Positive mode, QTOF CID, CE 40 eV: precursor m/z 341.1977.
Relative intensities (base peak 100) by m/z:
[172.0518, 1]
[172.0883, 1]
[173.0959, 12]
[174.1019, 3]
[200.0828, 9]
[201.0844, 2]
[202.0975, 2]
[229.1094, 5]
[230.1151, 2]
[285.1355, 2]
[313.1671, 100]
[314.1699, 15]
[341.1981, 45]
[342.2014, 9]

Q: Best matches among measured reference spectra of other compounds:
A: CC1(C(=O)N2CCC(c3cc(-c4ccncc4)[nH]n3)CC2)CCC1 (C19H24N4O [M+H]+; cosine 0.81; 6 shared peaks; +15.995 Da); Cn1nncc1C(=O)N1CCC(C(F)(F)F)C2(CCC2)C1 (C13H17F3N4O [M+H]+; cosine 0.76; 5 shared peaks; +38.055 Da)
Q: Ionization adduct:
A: [M+H]+
Q: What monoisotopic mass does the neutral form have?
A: 340.1899
Q: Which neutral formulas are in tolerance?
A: C19H24N4O2 (+1.5 ppm), C11H28N6O4S (+3.4 ppm), C16H30F2O3S (+6.0 ppm), C7H21F5N10 (+9.8 ppm); 39 CHNOPSFCl formulas within 10 ppm
Q: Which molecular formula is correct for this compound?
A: C19H24N4O2
Q: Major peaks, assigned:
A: 313.1671 C17H21N4O2+; 229.1094 C12H13N4O+; 200.0828 C11H10N3O+
Q: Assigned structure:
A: C(=O)(c1ccc2c(NCC)ncnc2c1)N1CCOCC2(CCC2)C1
Q: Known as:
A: N-ethyl-7-{6-oxa-9-azaspiro[3.6]decane-9-carbonyl}quinazolin-4-amine
